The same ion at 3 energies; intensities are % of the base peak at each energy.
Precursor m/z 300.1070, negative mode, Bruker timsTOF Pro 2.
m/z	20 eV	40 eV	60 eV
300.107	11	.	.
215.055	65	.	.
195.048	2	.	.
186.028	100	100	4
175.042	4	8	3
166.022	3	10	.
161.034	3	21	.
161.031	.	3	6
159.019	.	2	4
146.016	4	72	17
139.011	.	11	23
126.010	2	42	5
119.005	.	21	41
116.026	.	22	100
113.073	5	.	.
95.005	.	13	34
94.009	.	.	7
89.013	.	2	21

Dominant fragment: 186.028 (C7H3F3N3-) at low energy, 116.026 (C6H2N3-) at high energy.
{"adduct": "[M-H]-", "fragments": "215.055 C8H6F3N4-, 186.028 C7H3F3N3-, 166.022 C7H2F2N3-, 146.016 C7HFN3-, 116.026 C6H2N3-", "formula": "C12H14F3N5O", "smiles": "CC(C)NC(=O)NCc1nnc2ccc(C(F)(F)F)cn12"}
